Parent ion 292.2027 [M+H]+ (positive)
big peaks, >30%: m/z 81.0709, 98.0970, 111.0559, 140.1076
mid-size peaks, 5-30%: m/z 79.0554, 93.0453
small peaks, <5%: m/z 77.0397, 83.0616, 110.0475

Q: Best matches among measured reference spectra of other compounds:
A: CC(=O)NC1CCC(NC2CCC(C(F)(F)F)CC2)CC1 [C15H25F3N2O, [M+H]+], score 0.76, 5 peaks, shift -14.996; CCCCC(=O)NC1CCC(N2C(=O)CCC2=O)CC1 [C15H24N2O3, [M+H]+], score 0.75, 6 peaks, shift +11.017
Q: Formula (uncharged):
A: C16H25N3O2
Q: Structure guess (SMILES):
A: N(C(C)=O)C1CCC(Nc2cccnc2OC(C)C)CC1
Q: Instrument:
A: Bruker timsTOF Pro 2
Q: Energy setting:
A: 40 eV
Q: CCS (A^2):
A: 180.7
